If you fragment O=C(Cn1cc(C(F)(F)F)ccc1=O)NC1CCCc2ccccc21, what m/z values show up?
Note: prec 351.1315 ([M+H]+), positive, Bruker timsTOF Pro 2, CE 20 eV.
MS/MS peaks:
131.086 100
155.102 4
204.027 56
221.054 13
